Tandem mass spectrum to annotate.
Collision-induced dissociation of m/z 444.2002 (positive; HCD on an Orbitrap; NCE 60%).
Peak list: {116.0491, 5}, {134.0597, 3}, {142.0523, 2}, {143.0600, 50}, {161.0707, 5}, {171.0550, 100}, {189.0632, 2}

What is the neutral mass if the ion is [M+H]+? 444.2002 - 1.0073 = 443.1929 Da.
Candidates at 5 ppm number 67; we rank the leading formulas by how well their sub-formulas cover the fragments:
C17H26FN7O6 +0.1 ppm, 100%
C23H24F3N5O -0.8 ppm, 100%
C18H30N5O6P -1.0 ppm, 100%
Fragment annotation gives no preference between C23H24F3N5O and C17H26FN7O6; C23H24F3N5O is the formula (-0.8 ppm, RDBE 13).
Proposed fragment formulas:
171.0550 C10H7N2O+, loss of C13H18F3N3
143.0600 C9H7N2+, loss of C14H18F3N3O
116.0491 C8H6N+, loss of C15H19F3N4O
Pieces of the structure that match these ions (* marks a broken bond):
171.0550 *C(=O)c1cccc(-n2cccn2)c1
143.0600 *c1cccc(-n2cccn2)c1
Formula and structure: C23H24F3N5O; CN(CC1CCN(C(=O)c2cccc(-n3cccn3)c2)CC1)c1cc(C(F)(F)F)ccn1
